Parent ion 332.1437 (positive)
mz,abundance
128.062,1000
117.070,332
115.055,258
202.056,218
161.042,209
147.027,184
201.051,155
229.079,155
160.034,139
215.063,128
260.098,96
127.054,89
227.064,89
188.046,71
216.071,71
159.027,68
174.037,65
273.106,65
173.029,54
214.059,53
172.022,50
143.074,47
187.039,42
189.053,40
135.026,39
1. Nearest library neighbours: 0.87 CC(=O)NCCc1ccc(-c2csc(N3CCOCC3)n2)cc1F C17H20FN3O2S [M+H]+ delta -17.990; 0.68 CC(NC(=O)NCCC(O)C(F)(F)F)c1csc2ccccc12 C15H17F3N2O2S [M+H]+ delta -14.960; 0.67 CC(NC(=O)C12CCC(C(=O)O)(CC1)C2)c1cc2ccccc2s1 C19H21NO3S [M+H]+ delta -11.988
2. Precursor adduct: [M+H]+
3. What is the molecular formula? C17H21N3O2S
4. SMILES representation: CC(=O)NCCc1ccc(-c2csc(N3CCOCC3)n2)cc1
5. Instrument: Bruker timsTOF Pro 2
6. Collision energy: 60 eV
7. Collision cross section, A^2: 175.4
